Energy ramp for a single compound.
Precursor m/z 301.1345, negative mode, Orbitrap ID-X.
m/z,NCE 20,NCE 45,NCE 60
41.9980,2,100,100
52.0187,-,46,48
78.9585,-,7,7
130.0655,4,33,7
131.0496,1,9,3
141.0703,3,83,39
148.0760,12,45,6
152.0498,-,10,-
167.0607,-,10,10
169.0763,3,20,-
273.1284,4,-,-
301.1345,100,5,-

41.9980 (CNO-) becomes the base peak at high energy, while 301.1345 (C20H17N2O-) holds that role at low energy.
1. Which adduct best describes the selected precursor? [M-H]-
2. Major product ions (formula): 169.0763 C11H9N2-; 167.0607 C11H7N2-; 148.0760 C9H10NO-; 130.0655 C9H8N-; 52.0187 C3H2N-; 41.9980 CNO-
3. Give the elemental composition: C20H18N2O
4. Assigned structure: O=C(CCc1ccccc1)NN=Cc1cccc2ccccc12
